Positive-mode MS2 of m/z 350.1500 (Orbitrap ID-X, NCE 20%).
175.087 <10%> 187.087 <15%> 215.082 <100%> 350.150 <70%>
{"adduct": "[M+H]+", "neutral_mass": "349.1426", "formula": "C20H19N3O3", "smiles": "CCc1nc(OCC(=O)Nc2cccc(C(C)=O)c2)c2ccccc2n1"}
